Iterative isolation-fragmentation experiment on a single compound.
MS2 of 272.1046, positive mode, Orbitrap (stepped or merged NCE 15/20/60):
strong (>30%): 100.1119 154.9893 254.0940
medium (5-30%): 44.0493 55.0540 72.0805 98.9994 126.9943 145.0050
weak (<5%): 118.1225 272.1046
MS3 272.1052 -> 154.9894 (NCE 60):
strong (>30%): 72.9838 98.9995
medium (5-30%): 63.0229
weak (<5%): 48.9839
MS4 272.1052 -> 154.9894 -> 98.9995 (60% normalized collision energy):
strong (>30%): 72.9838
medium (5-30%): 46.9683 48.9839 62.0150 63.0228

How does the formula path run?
C13H19ClNO3+ -(C6H15NO)-> C7H4ClO2+ -(C2O2)-> C5H4Cl+
Q: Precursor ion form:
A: [M+H]+
Q: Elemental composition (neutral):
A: C13H18ClNO3
Q: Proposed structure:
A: CCN(CC(C)(C)O)C(=O)c1cc(Cl)ccc1O
